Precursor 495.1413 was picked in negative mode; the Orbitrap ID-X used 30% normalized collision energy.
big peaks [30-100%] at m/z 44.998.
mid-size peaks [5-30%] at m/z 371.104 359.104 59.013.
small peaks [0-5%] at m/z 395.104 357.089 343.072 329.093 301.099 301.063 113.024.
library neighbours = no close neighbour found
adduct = [M+HCOO]-
candidate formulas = C25H21ClF2N4 (+1.8 ppm), C25H20F6O (+2.8 ppm), C23H27ClO7 (-3.2 ppm); 140 CHNOPSFCl formulas within 5 ppm
formula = C23H27ClO7
fragments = 371.104 C21H20ClO4-; 359.104 C20H20ClO4-; 59.013 C2H3O2-
smiles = OCC1OC(c2ccc(Cl)c(Cc3ccc(OC4CCOC4)cc3)c2)C(O)C(O)C1O
name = Empagliflozin
